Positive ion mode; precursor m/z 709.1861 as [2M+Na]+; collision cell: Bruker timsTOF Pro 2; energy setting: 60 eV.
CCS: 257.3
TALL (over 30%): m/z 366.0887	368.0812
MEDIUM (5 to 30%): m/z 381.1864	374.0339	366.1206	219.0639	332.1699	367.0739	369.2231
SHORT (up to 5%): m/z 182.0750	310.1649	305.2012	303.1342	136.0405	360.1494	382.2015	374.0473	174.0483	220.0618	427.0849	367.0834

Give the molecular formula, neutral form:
C16H19ClFNO4
In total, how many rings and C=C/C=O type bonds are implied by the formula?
7
List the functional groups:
carboxylic acid, amide, benzene ring, aryl fluoride, aryl chloride
What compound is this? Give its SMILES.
Clc1c(C)ccc(C(=O)NCC(C(=O)O)C2CCOCC2)c1F
